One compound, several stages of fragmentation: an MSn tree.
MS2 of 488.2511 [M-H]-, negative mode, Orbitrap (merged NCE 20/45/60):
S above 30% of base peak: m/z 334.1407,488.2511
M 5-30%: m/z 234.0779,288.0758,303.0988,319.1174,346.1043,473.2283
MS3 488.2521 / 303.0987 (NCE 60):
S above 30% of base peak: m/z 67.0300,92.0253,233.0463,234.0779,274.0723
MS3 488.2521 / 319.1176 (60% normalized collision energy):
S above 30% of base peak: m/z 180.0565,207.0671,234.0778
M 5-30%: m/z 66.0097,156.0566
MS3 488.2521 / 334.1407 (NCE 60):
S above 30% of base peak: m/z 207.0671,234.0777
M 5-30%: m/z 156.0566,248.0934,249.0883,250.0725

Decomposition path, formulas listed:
C25H30N9O2-, minus C9H19N3O gives C16H11N6O-
C25H30N9O2-, minus C8H14N2O gives C17H16N7O-
Formula: C25H31N9O2
Smiles: COc1nn(C)cc1Nc1nccc(-c2c[nH]c3c(NC(=O)C(C)N4CCN(C)CC4)cccc23)n1
Name: golidocitinib
